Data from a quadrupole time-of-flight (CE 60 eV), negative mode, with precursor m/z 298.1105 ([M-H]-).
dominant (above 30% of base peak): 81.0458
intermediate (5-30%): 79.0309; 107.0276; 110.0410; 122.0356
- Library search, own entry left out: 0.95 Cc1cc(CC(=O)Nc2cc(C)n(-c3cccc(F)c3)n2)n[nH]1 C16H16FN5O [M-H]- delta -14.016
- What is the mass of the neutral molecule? 299.1182
- What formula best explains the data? C15H14FN5O
- Assign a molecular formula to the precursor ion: C15H13FN5O-
- Structural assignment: c1(C)cc(NC(=O)Cc2ccn[nH]2)nn1-c1cccc(F)c1
- Which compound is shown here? N-[1-(3-fluorophenyl)-5-methyl-1H-pyrazol-3-yl]-2-(1H-pyrazol-5-yl)acetamide
